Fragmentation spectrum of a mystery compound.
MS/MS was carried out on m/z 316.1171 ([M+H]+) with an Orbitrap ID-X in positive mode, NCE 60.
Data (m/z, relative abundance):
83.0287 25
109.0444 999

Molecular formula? C18H18FNOS. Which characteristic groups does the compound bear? benzene ring; pyrrolidine; aryl fluoride. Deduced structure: Fc1ccc(COc2ccccc2C(=S)N2CCCC2)cc1.
